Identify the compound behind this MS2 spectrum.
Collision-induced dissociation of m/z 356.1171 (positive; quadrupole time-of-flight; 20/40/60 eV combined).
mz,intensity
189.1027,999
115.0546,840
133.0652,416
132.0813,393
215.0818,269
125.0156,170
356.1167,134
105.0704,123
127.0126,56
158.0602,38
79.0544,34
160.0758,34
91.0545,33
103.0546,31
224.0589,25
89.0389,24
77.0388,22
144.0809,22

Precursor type [M+H-H2O]+; M(neutral) = 356.1171 + 17.0033 = 373.1204 Da.
Accurate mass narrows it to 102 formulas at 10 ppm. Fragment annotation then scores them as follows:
C16H21ClFN3O4 -0.2 ppm, 98%
C13H23F3N3O2PS +0.9 ppm, 99%
C14H17F2N5O5 +1.6 ppm, 100%
C19H20ClN3O3 +2.9 ppm, 98%
C18H20N3O4P +3.3 ppm, 98%
Candidates C19H20ClN3O3 and C14H17F2N5O5 share identical fragment coverage; final call C19H20ClN3O3 (+2.9 ppm, RDBE 11).
Can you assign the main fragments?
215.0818 C12H11N2O2+, loss of C7H8ClN
189.1027 C11H13N2O+, loss of C8H6ClNO
133.0652 C9H9O+, loss of C10H10ClN3O
132.0813 C9H10N+, loss of C10H9ClN2O2
125.0156 C7H6Cl+, loss of C12H13N3O2; chlorobenzyl
115.0546 C9H7+, loss of C10H12ClN3O2
105.0704 C8H9+, loss of C11H10ClN3O2
The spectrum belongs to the C19H20ClN3O3 compound O=C(CNC(=O)NCc1ccc(Cl)cc1)NC1c2ccccc2CC1O.
